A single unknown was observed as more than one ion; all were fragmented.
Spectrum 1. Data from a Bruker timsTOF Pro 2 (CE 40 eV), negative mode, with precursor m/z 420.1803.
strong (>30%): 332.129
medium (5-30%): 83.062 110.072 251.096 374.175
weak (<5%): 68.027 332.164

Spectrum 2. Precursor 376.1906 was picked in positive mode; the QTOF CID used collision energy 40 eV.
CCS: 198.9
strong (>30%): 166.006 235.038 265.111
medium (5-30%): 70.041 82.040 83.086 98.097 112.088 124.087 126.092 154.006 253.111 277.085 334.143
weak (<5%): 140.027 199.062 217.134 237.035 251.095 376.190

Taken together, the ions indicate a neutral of 375.1821 from 420.1803 as [M+HCOO]-; 375.1833 from 376.1906 as [M+H]+.
formula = C19H26ClN5O
fragments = from the [M+H]+ precursor, 277.085 C13H14ClN4O+; 265.111 C14H18ClN2O+; 235.038 C10H8ClN4O+; 166.006 C8H5ClNO+; 126.092 C7H12NO+
name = 3-chloro-4-(2-methylpiperidine-1-carbonyl)-N-{[1-(propan-2-yl)-1H-1,2,4-triazol-5-yl]methyl}aniline
smiles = C(Nc1ccc(C(=O)N2CCCCC2C)c(Cl)c1)c1ncnn1C(C)C
